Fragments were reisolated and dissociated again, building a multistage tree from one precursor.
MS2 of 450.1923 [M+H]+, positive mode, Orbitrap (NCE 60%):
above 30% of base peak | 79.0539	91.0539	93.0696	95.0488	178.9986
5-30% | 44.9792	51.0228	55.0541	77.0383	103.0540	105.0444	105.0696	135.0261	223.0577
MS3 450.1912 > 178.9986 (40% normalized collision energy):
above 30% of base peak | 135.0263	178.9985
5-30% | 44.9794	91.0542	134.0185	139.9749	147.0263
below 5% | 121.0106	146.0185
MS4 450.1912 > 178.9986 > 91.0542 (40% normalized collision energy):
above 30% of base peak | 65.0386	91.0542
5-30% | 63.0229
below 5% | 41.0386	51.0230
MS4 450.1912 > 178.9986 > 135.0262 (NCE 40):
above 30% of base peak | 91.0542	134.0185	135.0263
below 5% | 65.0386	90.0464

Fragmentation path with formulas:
C27H32NOS2+ -(C18H25NO)-> C9H7S2+ -(C2S2)-> C7H7+
C27H32NOS2+ -(C18H25NO)-> C9H7S2+ -(CS)-> C8H7S+
Formula: C27H31NOS2
Smiles: c1cc(CN(CC)CC=CC#CC(C)(C)C)cc(OCc2cc(-c3ccsc3)cs2)c1
